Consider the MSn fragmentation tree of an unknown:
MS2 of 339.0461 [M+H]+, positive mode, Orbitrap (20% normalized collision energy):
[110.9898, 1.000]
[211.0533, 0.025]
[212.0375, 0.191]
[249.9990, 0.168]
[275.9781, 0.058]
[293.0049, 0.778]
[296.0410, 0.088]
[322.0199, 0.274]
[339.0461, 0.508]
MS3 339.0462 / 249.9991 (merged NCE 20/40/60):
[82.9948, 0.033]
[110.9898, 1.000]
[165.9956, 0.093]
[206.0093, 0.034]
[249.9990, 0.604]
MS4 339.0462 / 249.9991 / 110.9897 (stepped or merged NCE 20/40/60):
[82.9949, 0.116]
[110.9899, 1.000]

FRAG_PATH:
C14H15N2O4S2+, minus C3H7NO2 gives C11H8NO2S2+, minus C6H5NOS gives C5H3OS+
Question: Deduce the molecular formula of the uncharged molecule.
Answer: C14H14N2O4S2
Question: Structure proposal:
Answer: CCOC(=O)c1c(NC(=O)c2cccs2)sc(C(N)=O)c1C
